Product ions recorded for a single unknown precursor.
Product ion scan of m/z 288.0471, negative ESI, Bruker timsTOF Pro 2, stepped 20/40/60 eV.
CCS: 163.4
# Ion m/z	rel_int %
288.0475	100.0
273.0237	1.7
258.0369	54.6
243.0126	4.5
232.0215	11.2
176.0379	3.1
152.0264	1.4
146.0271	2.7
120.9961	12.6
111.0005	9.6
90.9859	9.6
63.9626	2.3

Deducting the [M-H]- adduct from the precursor gives 288.0471 + 1.0073 = 289.0544 Da.
Tolerance 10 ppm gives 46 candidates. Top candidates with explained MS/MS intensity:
C12H16ClNO3S +1.5 ppm, 100%
C11H16NO4PS +2.1 ppm, 100%
C10H15N3O3S2 -3.8 ppm, 99%
Product-ion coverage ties C12H16ClNO3S with C11H16NO4PS; formula assigned as C12H16ClNO3S (+1.5 ppm, RDBE 5).
Product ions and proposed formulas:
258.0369 C11H13ClNO2S-, loss of formaldehyde (CH2O)
232.0215 C9H11ClNO2S-, loss of C3H4O
120.9961 C3H5O3S-, loss of C9H10ClN
111.0005 C6H4Cl-, loss of C6H11NO3S
90.9859 C2H3O2S-, loss of C10H12ClNO
Which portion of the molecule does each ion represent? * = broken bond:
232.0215 *S(=O)(=O)NC(C)(C)c1ccc(Cl)cc1
120.9961 *S(=O)(=O)C1COC1
111.0005 *c1ccc(Cl)cc1
These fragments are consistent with N-[2-(4-chlorophenyl)propan-2-yl]oxetane-3-sulfonamide, C12H16ClNO3S (CC(C)(NS(=O)(=O)C1COC1)c1ccc(Cl)cc1).
